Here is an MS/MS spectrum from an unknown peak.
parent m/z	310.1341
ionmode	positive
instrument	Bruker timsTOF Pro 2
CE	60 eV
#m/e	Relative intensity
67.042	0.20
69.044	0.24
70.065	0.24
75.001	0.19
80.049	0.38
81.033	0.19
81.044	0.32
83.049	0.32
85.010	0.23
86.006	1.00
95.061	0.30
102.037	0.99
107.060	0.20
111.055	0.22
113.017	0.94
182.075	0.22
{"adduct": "[M+H]+", "neutral_mass": "309.1259", "formula": "C13H19N5O2S", "rdbe": "7", "smiles": "Cc1noc(C2CCC(CNc3nc(C(C)C)ns3)O2)n1"}
